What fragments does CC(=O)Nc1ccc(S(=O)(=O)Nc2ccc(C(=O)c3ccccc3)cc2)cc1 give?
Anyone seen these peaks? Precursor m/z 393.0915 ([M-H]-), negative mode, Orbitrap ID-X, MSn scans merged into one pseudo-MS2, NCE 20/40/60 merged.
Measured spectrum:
41.9984: I = 9
92.0505: I = 10
133.0529: I = 23
134.0607: I = 6
149.0475: I = 9
167.0502: I = 8
194.0609: I = 94
195.0684: I = 10
196.0765: I = 69
286.1107: I = 12
329.1289: I = 7
393.0912: I = 100
